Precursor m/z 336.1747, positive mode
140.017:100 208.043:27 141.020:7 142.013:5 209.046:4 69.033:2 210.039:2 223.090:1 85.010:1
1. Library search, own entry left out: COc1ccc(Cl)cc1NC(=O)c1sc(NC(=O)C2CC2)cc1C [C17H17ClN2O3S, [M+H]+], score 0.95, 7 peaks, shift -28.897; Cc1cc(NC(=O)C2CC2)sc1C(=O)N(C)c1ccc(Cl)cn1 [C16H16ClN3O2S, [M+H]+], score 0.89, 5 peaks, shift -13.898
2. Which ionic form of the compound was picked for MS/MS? [M+H]+
3. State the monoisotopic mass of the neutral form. 335.1667
4. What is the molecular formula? C17H25N3O2S
5. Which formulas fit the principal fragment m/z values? 208.043 C10H10NO2S+; 140.017 C6H6NOS+
6. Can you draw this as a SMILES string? C1(C(=O)Nc2cc(C)c(C(=O)NCC(C3CC3)N(C)C)s2)CC1
7. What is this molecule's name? 5-cyclopropaneamido-N-[2-cyclopropyl-2-(dimethylamino)ethyl]-3-methylthiophene-2-carboxamide
8. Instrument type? Bruker timsTOF Pro 2
9. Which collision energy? 40 eV
10. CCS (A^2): 189.1
